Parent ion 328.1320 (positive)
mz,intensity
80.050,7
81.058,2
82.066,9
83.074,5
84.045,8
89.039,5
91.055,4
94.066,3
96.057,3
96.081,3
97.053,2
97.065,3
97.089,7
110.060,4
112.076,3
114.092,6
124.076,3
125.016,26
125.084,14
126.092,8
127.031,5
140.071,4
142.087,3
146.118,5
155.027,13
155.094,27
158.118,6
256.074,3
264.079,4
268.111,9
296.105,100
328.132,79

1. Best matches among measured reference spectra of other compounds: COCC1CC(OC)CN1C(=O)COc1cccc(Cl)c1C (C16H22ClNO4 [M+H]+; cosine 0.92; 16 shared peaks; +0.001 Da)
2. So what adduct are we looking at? [M+H]+
3. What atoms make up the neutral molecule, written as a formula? C16H22ClNO4
4. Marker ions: 125.016 = chlorobenzyl
5. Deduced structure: COCC1CC(OC)CN1C(=O)COc1ccc(Cl)c(C)c1
6. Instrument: Bruker timsTOF Pro 2
7. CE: 20/40/60 eV combined
8. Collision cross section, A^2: 251.4
